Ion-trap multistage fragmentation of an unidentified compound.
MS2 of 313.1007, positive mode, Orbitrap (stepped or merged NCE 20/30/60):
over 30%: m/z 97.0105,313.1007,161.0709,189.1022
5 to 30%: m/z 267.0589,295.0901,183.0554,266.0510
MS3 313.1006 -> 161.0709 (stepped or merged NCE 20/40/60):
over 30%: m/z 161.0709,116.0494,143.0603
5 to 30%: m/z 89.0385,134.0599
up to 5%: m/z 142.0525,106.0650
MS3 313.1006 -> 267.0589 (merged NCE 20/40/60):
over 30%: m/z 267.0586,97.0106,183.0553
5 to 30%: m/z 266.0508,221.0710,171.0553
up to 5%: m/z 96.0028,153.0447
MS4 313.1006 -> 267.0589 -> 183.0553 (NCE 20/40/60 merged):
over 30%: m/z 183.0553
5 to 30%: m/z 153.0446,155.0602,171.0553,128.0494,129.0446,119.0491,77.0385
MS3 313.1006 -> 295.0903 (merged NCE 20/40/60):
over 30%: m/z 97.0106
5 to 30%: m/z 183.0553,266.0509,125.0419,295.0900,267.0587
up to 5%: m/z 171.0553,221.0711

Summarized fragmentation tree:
C17H17N2O2S+ -(C8H8OS)-> C9H9N2O+
C17H17N2O2S+ -(C2H6O)-> C15H11N2OS+ -(C4H4S)-> C11H7N2O+
C17H17N2O2S+ -(H2O)-> C17H15N2OS+
Adduct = [M+H]+
Formula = C17H16N2O2S
Smiles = CCOc1ccc2cccc(NC(=O)Cc3cccs3)c2n1
